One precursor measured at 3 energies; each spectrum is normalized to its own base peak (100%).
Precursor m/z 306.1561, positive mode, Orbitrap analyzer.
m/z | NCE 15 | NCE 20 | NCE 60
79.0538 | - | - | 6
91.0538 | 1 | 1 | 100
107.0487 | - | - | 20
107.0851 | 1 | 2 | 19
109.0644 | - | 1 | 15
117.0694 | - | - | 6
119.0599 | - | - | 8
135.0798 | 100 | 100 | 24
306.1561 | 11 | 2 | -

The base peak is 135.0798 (C9H11O+) when the collision energy is low and 91.0538 (C7H7+) when it is high.
In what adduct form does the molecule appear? [M+H]+
Which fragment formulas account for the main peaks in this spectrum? 135.0798 C9H11O+; 109.0644 C7H9O+; 107.0851 C8H11+; 107.0487 C7H7O+; 91.0538 C7H7+
Formula: C14H19N5O3
Structure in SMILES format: CCOc1ccccc1CNCCNC(=O)c1nonc1N
